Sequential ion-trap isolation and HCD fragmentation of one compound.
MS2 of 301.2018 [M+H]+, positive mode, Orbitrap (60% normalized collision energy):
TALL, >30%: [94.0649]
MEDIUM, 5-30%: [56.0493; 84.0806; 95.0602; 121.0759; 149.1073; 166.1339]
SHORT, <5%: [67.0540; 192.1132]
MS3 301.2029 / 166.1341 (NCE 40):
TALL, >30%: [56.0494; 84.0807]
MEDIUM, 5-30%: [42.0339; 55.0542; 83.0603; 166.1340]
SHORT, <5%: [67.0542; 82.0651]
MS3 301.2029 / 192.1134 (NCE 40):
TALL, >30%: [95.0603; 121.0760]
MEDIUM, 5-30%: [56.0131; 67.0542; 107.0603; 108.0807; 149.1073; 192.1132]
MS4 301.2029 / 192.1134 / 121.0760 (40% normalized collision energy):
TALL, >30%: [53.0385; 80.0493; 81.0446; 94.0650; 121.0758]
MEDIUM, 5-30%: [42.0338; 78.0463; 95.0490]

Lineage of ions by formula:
C17H25N4O+, minus C8H9NO gives C9H16N3+
C17H25N4O+, minus C7H11N gives C10H14N3O+, minus C3H5NO gives C7H9N2+
So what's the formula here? C17H24N4O. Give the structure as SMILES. CC(CC(=O)N1CCC(c2ccnn2C)CC1)n1cccc1.
